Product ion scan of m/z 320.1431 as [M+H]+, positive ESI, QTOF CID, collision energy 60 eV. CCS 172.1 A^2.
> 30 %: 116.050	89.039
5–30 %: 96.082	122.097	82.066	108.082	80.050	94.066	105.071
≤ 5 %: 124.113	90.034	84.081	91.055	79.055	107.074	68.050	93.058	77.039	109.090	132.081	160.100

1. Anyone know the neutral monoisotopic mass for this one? 319.1354
2. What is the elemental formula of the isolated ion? C16H22N3O2S+
3. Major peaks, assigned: 122.097 C8H12N+, 116.050 C8H6N+, 108.082 C7H10N+, 96.082 C6H10N+, 94.066 C6H8N+, 89.039 C7H5+, 82.066 C5H8N+, 80.050 C5H6N+
4. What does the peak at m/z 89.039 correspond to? C7H5+
5. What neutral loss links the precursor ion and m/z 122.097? C8H10N2O2S
6. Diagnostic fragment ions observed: 91.055 = benzyl/tropylium, 84.081 = tetrahydropyridinium (piperidine type)
7. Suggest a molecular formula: C16H21N3O2S
8. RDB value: 8
9. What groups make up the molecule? tertiary amine, nitrile, sulfonamide, benzene ring, piperidine
10. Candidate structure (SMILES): C=CCN1CCC(NS(=O)(=O)Cc2cccc(C#N)c2)CC1
